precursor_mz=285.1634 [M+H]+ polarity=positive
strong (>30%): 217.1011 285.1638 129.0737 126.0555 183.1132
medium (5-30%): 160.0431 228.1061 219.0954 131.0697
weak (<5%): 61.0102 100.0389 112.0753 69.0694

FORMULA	C14H24N2O2S
FRAGMENTS	217.1011 C9H17N2O2S+, 129.0737 C7H13S+, 126.0555 C6H8NO2+
GROUPS	amide, lactam, thioether
SMILES	CCN1CC(C(=O)NCCSC2CCCC2)CC1=O
INSTRUMENT	Bruker timsTOF Pro 2
COLLISION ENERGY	20 eV
CCS	172.5
